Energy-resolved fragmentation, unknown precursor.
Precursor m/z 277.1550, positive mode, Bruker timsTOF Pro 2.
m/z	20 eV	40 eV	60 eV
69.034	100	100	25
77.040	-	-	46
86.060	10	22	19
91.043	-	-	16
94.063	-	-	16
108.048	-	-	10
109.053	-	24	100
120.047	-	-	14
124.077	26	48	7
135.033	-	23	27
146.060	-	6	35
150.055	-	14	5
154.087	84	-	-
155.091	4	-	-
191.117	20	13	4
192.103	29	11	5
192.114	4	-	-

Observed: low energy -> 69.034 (C4H5O+) base peak; high energy -> 109.053 (C6H7NO+) base peak.
Q: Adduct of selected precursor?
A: [M+H]+
Q: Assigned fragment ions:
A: 192.103 C11H14NO2+; 191.117 C11H15N2O+; 154.087 C8H12NO2+; 150.055 C8H8NO2+; 146.060 C9H8NO+; 135.033 C7H5NO2+; 124.077 C7H10NO+; 109.053 C6H7NO+
Q: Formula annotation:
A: C15H20N2O3
Q: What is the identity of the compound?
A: 4-(cyclopropylformamido)-N-(2-methoxyphenyl)butanamide
Q: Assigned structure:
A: COc1ccccc1NC(=O)CCCNC(=O)C1CC1
